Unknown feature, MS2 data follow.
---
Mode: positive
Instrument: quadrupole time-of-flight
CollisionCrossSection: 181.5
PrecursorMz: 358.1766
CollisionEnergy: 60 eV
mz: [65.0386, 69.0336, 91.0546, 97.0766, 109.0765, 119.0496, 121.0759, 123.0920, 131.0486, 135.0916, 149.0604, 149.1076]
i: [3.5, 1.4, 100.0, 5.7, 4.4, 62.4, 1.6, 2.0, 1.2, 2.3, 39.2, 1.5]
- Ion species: [M+H]+
- Elemental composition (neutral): C19H23N3O4
- Which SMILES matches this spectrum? Cc1c(C2OCCC2C(=O)NC(C)c2ccc3c(c2)OCO3)cnn1C
